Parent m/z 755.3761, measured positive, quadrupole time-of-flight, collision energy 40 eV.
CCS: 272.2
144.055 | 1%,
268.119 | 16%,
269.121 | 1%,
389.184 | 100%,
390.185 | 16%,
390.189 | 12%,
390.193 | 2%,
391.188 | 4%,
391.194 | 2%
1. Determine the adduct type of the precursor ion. [2M+Na]+
2. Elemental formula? C22H26N2O3
